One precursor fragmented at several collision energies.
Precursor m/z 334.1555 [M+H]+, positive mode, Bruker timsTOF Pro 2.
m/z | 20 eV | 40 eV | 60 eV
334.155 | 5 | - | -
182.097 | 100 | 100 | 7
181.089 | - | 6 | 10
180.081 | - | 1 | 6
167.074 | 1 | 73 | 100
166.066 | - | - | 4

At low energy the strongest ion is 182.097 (C13H12N+), but at high energy 167.074 (C12H9N+) outgrows it.
Molecular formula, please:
C20H19N3O2
Elucidated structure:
Cc1cccc(C(NC(=O)c2cc(C3CC3)on2)c2ccccn2)c1
